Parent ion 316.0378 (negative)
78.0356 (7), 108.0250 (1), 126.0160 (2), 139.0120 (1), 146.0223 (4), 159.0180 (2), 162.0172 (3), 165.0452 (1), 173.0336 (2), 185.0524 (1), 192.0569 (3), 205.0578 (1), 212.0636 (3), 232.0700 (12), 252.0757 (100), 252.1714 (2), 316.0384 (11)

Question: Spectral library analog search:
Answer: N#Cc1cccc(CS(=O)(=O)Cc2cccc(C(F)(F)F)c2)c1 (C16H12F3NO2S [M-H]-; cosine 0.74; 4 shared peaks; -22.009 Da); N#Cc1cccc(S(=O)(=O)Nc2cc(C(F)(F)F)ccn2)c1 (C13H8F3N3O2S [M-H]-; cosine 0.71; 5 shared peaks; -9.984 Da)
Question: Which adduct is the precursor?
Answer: [M-H]-
Question: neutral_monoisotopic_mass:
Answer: 317.0446
Question: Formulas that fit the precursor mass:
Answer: C20H6F3N (-0.5 ppm), C12H10F3N3O2S (+1.6 ppm), C10H4FN9O3 (+9.3 ppm); 73 CHNOPSFCl formulas within 10 ppm
Question: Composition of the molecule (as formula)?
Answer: C12H10F3N3O2S
Question: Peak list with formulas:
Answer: 146.0223 C6H3F3N-
Question: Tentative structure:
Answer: n1cccc(CNS(=O)(=O)c2ccc(C(F)(F)F)cn2)c1
Question: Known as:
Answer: N-[(pyridin-3-yl)methyl]-5-(trifluoromethyl)pyridine-2-sulfonamide
Question: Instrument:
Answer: Bruker timsTOF Pro 2
Question: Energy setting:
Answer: 20/40/60 eV combined
Question: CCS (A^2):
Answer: 165.2
